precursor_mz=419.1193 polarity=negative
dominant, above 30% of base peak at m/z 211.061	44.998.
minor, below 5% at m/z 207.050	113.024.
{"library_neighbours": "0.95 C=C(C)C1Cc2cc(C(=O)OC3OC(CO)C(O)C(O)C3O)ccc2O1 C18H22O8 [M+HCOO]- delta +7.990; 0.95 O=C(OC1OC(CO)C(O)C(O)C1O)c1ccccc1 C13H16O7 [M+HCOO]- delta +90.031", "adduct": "[M+HCOO]-", "formula": "C16H22O10", "fragments": "211.061 C10H11O5-, 44.998 CHO2-", "smiles": "COc1cc(C(=O)OC2OC(CO)C(O)C(O)C2O)cc(OC)c1OC", "name": "C16H22O10", "instrument": "Orbitrap ID-X", "collision_energy": "NCE 20%"}
